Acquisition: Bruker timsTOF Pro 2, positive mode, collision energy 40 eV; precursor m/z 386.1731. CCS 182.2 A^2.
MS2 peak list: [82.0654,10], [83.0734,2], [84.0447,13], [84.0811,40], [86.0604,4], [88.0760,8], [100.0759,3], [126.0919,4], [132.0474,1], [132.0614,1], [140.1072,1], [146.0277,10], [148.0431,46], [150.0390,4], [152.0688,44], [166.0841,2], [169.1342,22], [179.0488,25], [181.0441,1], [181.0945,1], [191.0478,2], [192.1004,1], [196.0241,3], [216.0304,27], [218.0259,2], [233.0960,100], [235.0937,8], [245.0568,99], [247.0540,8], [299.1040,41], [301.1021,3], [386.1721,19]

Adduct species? [M+H]+
Proposed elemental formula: C15H26F3N3O3S
Give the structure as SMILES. C1(C(F)(F)F)CCN(S(=O)(=O)N2CCC(N3CCOCC3)CC2)CC1
Compound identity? 4-(1-{[4-(trifluoromethyl)piperidin-1-yl]sulfonyl}piperidin-4-yl)morpholine
